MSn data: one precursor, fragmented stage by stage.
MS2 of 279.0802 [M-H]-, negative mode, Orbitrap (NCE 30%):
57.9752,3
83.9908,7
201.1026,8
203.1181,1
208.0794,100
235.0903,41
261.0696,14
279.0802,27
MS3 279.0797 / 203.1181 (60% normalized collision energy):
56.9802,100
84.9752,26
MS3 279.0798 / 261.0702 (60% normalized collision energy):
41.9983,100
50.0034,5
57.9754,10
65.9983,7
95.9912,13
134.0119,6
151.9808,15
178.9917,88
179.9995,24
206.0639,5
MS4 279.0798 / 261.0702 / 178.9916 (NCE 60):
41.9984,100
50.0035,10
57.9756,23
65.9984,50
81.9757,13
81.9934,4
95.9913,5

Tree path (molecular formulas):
C13H15N2O3S-, minus H2O gives C13H13N2O2S-, minus C6H10 gives C7H3N2O2S-
MolecularFormula: C13H16N2O3S. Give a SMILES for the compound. O=C(O)C1CC2CCCCC2N1C(=O)c1cscn1. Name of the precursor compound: 1-(1,3-thiazole-4-carbonyl)-octahydro-1H-indole-2-carboxylic acid.
